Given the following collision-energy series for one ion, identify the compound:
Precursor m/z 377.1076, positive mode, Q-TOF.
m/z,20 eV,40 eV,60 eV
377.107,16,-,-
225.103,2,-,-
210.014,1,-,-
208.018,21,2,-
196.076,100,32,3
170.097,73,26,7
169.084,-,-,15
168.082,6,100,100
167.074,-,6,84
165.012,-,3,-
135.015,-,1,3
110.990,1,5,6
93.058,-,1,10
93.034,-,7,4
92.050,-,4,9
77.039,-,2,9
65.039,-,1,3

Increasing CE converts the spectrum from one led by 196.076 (C13H10NO+) to one led by 168.082 (C12H10N+).
adduct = [M+H]+
fragments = 208.018 C8H6N3O2S+; 196.076 C13H10NO+; 170.097 C12H12N+; 168.082 C12H10N+; 167.074 C12H9N+
formula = C20H16N4O2S
smiles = O=C(NCc1noc(-c2cccs2)n1)N(c1ccccc1)c1ccccc1
name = 1,1-diphenyl-3-{[5-(thiophen-2-yl)-1,2,4-oxadiazol-3-yl]methyl}urea
